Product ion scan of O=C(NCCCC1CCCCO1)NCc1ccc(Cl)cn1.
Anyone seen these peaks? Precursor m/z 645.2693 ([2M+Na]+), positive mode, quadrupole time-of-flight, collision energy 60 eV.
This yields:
mz,intensity,formula
334.129,100,C15H22ClN3NaO2+
165.021,12,
143.036,8,C6H8ClN2+
180.076,4,
166.121,3,C8H17NNaO+
Collision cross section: 247.1
